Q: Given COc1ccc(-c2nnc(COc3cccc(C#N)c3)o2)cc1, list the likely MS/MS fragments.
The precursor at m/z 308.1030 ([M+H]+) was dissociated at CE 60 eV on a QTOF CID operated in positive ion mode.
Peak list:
135.045:100 77.039:34 107.050:25 92.026:22 79.055:3
Ion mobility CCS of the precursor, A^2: 175.4
